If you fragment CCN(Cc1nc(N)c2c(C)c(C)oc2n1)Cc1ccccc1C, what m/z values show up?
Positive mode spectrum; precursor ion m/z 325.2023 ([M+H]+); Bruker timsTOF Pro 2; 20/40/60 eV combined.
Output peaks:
LARGE (over 30%)	105.0704 [C8H9+],219.1250 [C11H15N4O+],325.2030 [C19H25N4O+]
MEDIUM (5 to 30%)	77.0391 [C6H5+],79.0548 [C6H7+],103.0548 [C8H7+],176.0826 [C9H10N3O+]
SMALL (up to 5%)	135.0559,149.0717 [C8H9N2O+],178.0984 [C9H12N3O+],202.0983 [C11H12N3O+],221.1405 [C11H17N4O+]
